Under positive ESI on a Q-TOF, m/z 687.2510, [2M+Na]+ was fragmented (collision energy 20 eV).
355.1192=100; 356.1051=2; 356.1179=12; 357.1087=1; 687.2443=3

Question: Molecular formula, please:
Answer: C16H20N4O2S
